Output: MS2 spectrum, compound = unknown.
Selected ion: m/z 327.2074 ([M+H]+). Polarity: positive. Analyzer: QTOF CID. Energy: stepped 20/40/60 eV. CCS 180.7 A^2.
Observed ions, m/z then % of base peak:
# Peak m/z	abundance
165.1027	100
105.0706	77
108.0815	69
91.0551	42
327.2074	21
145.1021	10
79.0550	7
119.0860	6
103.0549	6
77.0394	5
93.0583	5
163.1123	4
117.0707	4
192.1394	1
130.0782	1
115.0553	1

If [M+H]+ is correct, the neutral compound is 327.2074 - 1.0073 = 326.2001 Da.
Candidates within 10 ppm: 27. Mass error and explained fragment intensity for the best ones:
C13H26N8S 0.0 ppm, 69%
C17H27FN2O3 -1.4 ppm, 100%
C20H26N2O2 +2.1 ppm, 100%
C13H23FN8O +6.9 ppm, 100%
C17H30N2O2S -8.2 ppm, 100%
Fragment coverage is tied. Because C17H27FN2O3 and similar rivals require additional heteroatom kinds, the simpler C20H26N2O2 is chosen (+2.1 ppm; RDBE 9).
Going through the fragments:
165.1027 C9H13N2O+, loss of C11H14O
145.1021 C11H13+, loss of C9H14N2O2
119.0860 C9H11+, loss of C11H16N2O2
108.0815 C7H10N+, loss of C13H17NO2
105.0706 C8H9+, loss of C12H18N2O2
91.0551 C7H7+, loss of C13H20N2O2; benzyl/tropylium
79.0550 C6H7+, loss of C14H20N2O2
Likely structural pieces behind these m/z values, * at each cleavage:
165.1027 *NCC(=O)Nc1cccc(C)c1
145.1021 *CC(C)(C)C(*)c1ccccc1
108.0815 *Nc1cccc(C)c1
91.0551 *c1cccc(C)c1
Hence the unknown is Cc1cccc(NC(=O)CNC(c2ccccc2)C(C)(C)CO)c1, corresponding to C20H26N2O2.
Note: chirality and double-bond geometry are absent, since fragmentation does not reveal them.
